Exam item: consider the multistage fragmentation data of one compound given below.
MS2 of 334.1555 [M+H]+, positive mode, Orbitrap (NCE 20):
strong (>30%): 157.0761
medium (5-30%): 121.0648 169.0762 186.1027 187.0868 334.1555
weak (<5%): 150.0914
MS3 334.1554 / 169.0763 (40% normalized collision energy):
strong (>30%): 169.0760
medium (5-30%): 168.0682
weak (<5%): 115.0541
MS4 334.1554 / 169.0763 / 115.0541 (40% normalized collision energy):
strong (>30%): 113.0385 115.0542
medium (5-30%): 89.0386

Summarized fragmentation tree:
C20H20N3O2+, minus C9H11NO2 gives C11H9N2+, minus C2H2N2 gives C9H7+
FORMULA: C20H19N3O2
SMILES: COc1ccc(CC(=O)N2CC(c3cnc4ccccc4n3)C2)cc1
